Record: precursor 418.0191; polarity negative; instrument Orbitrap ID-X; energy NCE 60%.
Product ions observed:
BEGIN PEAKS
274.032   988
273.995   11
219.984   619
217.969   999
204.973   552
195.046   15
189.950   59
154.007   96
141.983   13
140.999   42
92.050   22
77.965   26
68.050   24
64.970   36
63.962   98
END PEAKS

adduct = [M-H]-
formula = C16H18ClNO6S2
smiles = COc1ccc(S(=O)(=O)N2CCC(S(=O)(=O)Cc3ccco3)C2)cc1Cl
